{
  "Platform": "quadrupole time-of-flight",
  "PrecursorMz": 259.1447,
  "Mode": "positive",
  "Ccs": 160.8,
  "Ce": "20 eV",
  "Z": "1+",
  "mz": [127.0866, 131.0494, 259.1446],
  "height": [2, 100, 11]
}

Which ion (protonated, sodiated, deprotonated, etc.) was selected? [M+H]+. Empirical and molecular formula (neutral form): C15H18N2O2. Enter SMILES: CC1CN(Cc2cc3ccccc3o2)CC1C(N)=O.
